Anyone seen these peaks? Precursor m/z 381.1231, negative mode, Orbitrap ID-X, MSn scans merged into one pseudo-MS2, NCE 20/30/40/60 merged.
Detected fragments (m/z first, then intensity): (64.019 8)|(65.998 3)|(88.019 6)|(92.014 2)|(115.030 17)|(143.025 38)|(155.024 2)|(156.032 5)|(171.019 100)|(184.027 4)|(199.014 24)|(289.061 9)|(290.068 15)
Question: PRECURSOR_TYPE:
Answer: [M-H]-
Question: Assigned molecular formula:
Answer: C24H18N2O3
Question: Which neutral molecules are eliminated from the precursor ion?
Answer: C7H8 (toluene) to 289.061
Question: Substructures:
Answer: nitrile; benzene ring; pyridine
Question: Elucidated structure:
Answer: N#Cc1c[nH]c2cc(OCc3ccccc3)c(OCc3ccccc3)cc2c1=O
Question: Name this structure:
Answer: 6,7-bis(benzyloxy)-4-oxo-1,4-dihydroquinoline-3-carbonitrile
